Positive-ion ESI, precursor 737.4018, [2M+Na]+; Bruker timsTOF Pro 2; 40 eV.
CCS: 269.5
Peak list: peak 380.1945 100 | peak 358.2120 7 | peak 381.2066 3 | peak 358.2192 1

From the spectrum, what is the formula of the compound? C20H27N3O3. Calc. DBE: 9.
